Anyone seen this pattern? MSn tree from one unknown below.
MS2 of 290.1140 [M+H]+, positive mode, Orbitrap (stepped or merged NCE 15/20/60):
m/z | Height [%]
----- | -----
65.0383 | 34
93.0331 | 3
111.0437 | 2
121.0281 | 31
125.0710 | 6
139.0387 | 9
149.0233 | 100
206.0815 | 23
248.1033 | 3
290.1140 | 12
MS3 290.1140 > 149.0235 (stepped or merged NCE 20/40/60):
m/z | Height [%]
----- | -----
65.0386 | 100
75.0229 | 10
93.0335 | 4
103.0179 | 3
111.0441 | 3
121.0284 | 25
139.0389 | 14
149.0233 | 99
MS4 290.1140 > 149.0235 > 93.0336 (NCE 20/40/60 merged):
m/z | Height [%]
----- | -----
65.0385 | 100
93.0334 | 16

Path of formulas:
C14H16N3O4+ -(C6H11N3O)-> C8H5O3+ -(C2O2)-> C6H5O+
{"formula": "C14H15N3O4", "smiles": "CCC(NC(=O)c1cccc(C(=O)O)c1)c1noc(C)n1"}
